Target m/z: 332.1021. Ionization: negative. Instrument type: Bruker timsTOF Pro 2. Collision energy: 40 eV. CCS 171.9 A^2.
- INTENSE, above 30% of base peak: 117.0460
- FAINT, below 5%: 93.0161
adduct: [M-H]-
candidate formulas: C17H14F3N3O (+1.4 ppm), C15H11N9O (+2.2 ppm), C10H21ClFN3O6 (-2.7 ppm), C14H15N5O5 (+6.2 ppm); 67 CHNOPSFCl formulas within 10 ppm
formula: C17H14F3N3O
fragments: 117.0460 C7H5N2-, 93.0161 C3H3F2O-
smiles: n1(CC(NC(=O)C(F)F)c2ccc(F)cc2)cnc2ccccc21
